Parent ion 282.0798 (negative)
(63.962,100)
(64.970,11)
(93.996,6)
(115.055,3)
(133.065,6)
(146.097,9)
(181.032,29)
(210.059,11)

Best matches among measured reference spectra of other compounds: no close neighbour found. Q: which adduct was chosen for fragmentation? [M-H]-. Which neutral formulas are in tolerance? C6H12ClF2N9 (-0.5 ppm), C7H18N5O3PS (+1.0 ppm), C14H18FNS2 (+2.1 ppm), C13H17NO4S (-2.7 ppm), C11H11F2N5O2 (-3.5 ppm); 11 CHNOPSFCl formulas within 5 ppm. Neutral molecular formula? C13H17NO4S. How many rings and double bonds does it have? 6. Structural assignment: CC(C(=O)O)N(C)S(=O)(=O)c1ccc2c(c1)CCC2. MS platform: Orbitrap ID-X. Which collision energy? 60% (normalized).
